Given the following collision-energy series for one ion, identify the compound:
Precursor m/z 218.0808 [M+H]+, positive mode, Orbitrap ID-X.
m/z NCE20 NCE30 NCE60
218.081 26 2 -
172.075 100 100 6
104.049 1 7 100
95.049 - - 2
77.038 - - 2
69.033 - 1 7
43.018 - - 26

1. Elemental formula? C12H11NO3
2. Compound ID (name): 2-(5-methyl-2-phenyl-1,3-oxazol-4-yl)acetic acid
3. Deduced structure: Cc1oc(-c2ccccc2)nc1CC(=O)O
